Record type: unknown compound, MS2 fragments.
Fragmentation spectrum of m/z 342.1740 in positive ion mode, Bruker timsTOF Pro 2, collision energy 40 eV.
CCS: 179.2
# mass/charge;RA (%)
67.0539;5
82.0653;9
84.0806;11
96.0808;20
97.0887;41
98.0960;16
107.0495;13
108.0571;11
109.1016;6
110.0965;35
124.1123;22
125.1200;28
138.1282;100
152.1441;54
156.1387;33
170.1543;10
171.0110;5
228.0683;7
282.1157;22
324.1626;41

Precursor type [M+H]+; M(neutral) = 342.1740 - 1.0073 = 341.1667 Da.
Mass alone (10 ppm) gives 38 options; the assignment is C17H27NO4S, error +1.9 ppm, RDBE 5.
Consistent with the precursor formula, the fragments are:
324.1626 C17H26NO3S+, loss of water (H2O)
156.1387 C9H18NO+, loss of C8H10O3S
152.1441 C10H18N+, loss of C7H10O4S
138.1282 C9H16N+, loss of C8H12O4S
125.1200 C8H15N+, loss of C9H13O4S
110.0965 C7H12N+, loss of C10H16O4S
97.0887 C6H11N+, loss of C11H17O4S
Bond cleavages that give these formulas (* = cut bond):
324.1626 *C(CC)C1CCCCN1CCS(=O)(=O)c1cccc(OC)c1
156.1387 *CN1CCCCC1C(O)CC
152.1441 *CCN1CCCCC1C(*)CC
138.1282 *CN1CCCCC1C(*)CC
The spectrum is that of 1-{1-[2-(3-methoxybenzenesulfonyl)ethyl]piperidin-2-yl}propan-1-ol, C17H27NO4S, SMILES CCC(O)C1CCCCN1CCS(=O)(=O)c1cccc(OC)c1.
